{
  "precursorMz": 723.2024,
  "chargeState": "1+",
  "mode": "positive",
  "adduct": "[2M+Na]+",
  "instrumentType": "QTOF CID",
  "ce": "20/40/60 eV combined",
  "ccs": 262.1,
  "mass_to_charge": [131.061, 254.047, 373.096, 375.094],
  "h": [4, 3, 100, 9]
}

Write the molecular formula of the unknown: C16H14N8S. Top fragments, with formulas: 373.096 C16H14N8NaS+. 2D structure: Cn1c(SCc2nnnn2-c2ccccc2)nnc1-c1ccncc1.
